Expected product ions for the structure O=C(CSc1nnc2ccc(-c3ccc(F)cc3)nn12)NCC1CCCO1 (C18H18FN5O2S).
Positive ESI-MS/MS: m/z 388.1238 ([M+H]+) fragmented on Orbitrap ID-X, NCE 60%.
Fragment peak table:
287.0396	123	C13H8FN4OS+
259.0444	999	C12H8FN4S+
232.0338	65
231.0381	45
215.0725	319	C11H8FN4+
204.0276	56
201.0694	52
200.0615	87
187.0663	86
173.0507	270
110.0056	73	C5H4NS+
109.0444	58	C7H6F+
